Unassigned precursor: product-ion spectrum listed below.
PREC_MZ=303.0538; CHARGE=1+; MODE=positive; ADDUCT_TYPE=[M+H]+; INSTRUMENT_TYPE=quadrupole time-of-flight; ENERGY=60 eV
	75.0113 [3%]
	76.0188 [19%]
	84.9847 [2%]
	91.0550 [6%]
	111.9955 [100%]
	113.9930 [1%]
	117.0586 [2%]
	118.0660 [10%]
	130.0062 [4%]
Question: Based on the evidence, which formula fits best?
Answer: C15H11ClN2O3
Question: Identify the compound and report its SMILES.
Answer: O=C(O)C1CN(C(=O)c2ccc(Cl)cn2)c2ccccc21
Question: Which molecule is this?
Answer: 1-(5-chloropyridine-2-carbonyl)-2,3-dihydro-1H-indole-3-carboxylic acid
